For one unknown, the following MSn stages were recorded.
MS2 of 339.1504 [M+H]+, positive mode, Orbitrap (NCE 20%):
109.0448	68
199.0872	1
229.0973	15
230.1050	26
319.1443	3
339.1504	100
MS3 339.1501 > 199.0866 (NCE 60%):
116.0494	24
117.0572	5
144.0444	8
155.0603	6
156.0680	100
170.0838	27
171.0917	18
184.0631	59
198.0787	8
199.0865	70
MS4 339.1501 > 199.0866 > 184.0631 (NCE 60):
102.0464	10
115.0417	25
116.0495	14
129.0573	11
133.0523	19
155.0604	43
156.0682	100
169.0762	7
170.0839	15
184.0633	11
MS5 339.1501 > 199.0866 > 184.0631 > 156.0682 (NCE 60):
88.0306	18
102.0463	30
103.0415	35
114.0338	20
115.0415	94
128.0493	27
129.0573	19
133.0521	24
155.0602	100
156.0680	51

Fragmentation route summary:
C20H20FN2O2+ -(C8H9FO)-> C12H11N2O+ -(CH3)-> C11H8N2O+ -(CO)-> C10H8N2+
FORMULA: C20H19FN2O2
SMILES: Fc1ccc(COc2cccc3ccc(N4CCOCC4)nc23)cc1
